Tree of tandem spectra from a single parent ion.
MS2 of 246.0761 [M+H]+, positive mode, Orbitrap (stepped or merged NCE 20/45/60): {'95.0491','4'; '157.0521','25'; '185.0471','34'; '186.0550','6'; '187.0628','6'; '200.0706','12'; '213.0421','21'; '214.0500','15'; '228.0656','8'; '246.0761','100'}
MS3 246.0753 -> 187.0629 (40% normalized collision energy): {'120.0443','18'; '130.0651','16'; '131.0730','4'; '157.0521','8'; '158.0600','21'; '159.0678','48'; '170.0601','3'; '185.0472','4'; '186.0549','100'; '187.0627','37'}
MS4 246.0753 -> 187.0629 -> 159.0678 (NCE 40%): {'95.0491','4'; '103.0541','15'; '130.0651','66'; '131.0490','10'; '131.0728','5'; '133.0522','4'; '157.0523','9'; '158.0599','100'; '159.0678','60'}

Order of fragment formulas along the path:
C13H12NO4+ -(C2H3O2)-> C11H9NO2+ -(CO)-> C10H9NO+
1. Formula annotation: C13H11NO4
2. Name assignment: 1-(2-methoxyphenyl)-6-oxo-1,6-dihydropyridine-3-carboxylic acid
3. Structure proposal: COc1ccccc1-n1cc(C(=O)O)ccc1=O
